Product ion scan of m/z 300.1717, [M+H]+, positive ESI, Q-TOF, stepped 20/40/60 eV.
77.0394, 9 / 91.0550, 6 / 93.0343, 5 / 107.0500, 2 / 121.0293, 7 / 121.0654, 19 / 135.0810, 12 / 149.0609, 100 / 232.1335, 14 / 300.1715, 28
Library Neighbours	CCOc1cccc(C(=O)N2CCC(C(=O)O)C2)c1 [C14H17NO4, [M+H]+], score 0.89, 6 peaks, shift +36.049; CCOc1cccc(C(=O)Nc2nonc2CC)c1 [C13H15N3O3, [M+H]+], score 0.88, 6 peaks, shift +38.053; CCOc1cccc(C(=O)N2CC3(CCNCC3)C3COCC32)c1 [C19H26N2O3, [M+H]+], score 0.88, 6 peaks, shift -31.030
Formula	C17H21N3O2
Fragments	232.1335 C14H18NO2+, 149.0609 C9H9O2+, 121.0654 C8H9O+
Diagnostic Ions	77.0394 = phenyl
Groups	amide; benzene ring; piperidine; imidazole
Smiles	c1cc(OCC)cc(C(=O)N2CCC(n3ccnc3)CC2)c1
